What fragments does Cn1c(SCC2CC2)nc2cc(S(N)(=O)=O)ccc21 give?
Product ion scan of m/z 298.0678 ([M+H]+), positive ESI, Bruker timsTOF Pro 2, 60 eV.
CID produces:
HIGH (30-100%): 164.041 [C8H8N2S+]
MID (5-30%): 104.050,118.053,119.061,131.061 [C8H7N2+],149.018 [C7H5N2S+],163.033 [C8H7N2S+]
LOW (0-5%): 122.006,129.045 [C8H5N2+],136.022,244.022 [C8H10N3O2S2+]
Ion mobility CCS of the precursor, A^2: 169.9
